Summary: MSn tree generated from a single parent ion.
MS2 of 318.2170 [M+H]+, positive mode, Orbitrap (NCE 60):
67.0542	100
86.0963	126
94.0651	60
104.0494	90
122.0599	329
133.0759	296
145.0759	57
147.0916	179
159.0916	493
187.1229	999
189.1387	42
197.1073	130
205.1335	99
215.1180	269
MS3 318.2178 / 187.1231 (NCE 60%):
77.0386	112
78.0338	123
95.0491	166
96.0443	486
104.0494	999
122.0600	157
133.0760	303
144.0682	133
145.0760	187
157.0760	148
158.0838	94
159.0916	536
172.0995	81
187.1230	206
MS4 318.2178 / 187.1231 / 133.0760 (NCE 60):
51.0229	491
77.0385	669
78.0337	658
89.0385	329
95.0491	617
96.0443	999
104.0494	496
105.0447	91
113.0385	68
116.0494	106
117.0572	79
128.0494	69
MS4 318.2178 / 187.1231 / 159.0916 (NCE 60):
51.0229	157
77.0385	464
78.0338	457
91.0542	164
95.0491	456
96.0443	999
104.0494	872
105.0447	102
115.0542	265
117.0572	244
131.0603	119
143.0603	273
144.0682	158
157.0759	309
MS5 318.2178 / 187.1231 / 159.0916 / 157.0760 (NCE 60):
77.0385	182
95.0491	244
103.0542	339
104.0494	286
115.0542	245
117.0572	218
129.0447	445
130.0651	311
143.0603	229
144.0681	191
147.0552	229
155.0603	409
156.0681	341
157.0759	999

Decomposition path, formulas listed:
C18H28N3O2+, minus C6H13NO2 gives C12H15N2+, minus C4H6 gives C8H9N2+
C18H28N3O2+, minus C6H13NO2 gives C12H15N2+, minus C2H4 gives C10H11N2+, minus H2 gives C10H9N2+
Q: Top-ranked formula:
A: C18H27N3O2
Q: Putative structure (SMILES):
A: CC(O)c1cccc(N2CCC(C(=O)N3CCCCC3)CC2)n1
